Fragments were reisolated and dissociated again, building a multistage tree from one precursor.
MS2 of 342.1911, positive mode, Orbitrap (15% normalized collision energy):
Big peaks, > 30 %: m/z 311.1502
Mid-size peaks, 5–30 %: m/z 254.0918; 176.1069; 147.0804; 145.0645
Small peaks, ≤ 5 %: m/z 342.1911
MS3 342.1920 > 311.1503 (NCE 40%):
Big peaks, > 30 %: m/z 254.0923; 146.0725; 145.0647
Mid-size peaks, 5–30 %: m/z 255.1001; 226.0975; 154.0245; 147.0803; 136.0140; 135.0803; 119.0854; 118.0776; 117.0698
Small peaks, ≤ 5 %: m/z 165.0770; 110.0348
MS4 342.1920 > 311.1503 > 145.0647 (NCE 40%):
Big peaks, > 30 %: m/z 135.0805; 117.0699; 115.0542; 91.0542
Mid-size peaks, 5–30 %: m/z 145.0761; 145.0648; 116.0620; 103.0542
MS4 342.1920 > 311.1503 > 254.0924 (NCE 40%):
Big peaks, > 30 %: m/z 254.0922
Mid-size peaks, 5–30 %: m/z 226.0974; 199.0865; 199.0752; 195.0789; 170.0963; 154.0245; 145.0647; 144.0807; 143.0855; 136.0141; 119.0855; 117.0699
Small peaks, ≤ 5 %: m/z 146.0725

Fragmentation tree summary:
C18H24N5O2+ -(CH5N)-> C17H19N4O2+ -(C7H10N4O)-> C10H9O+
C18H24N5O2+ -(CH5N)-> C17H19N4O2+ -(C3H7N)-> C14H12N3O2+
Which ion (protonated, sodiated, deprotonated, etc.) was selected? [M+H]+. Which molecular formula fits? C18H23N5O2. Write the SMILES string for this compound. CNCc1c(C)cc(C(=O)Nc2cn[nH]c2C(=O)NC2CC2)cc1C.
